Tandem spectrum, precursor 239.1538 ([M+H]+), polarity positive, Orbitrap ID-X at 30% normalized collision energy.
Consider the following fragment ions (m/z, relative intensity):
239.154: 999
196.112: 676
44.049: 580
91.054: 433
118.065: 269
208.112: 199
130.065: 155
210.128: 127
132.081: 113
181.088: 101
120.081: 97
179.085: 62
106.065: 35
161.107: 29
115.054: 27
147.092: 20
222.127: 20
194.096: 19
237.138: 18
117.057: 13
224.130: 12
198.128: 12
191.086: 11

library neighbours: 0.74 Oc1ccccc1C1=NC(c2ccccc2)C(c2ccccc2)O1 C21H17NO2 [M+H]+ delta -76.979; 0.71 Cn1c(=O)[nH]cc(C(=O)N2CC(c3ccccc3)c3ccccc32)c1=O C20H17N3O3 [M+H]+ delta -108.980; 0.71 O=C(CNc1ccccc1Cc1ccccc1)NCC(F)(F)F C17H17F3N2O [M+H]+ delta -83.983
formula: C16H18N2
fragments: 210.128 C15H16N+; 208.112 C15H14N+; 196.112 C14H14N+; 132.081 C9H10N+; 130.065 C9H8N+; 118.065 C8H8N+; 91.054 C7H7+; 44.049 C2H6N+
rdbe: 9
class: Organoheterocyclic compounds > Tetrahydroisoquinolines > 4-phenyltetrahydroisoquinolines
smiles: CN1Cc2c(N)cccc2C(c2ccccc2)C1
name: Nomifensine
